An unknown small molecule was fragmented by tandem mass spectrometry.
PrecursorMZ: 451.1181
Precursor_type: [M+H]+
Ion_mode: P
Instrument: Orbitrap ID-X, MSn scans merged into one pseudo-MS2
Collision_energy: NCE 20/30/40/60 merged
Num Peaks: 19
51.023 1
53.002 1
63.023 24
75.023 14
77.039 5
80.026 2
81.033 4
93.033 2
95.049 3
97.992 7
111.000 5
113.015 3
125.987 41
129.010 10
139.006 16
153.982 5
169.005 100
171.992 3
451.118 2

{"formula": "C22H24Cl2N2O4", "smiles": "COc1ccc(Cl)cc1C(=O)N1CC(C)N(C(=O)c2cc(Cl)ccc2OC)CC1C"}
